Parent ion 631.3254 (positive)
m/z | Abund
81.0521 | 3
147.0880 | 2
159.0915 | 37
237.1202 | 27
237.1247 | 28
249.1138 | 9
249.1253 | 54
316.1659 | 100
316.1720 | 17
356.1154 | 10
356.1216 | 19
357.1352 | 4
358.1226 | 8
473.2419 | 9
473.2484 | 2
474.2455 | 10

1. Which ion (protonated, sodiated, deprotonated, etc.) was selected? [2M+H]+
2. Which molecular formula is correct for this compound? C17H21N3O3
3. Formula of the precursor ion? C34H43N6O6+
4. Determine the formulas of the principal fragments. 316.1659 C17H22N3O3+, 249.1253 C13H17N2O3+, 159.0915 C10H11N2+
5. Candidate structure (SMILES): COc1cc(OC)cc(N2CCC(NCc3ccc[nH]3)C2=O)c1
6. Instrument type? Bruker timsTOF Pro 2
7. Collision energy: 20 eV
8. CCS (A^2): 245.9
